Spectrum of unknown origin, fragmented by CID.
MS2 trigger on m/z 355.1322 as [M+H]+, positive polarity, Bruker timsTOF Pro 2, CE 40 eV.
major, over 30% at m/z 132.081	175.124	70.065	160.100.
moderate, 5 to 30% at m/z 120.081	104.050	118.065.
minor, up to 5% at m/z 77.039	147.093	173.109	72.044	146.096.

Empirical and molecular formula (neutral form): C19H19ClN4O
Inferred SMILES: N#Cc1ccc(NC(=O)CN2CCN(c3ccccc3)CC2)cc1Cl
